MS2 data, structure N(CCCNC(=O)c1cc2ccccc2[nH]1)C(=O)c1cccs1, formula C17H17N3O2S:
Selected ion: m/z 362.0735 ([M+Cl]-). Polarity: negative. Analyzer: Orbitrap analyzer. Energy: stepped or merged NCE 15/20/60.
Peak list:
strong (>30%): 326.0949
medium (5-30%): 41.9980 82.9955 116.0500 362.0713
weak (<5%): 199.0870 242.0921
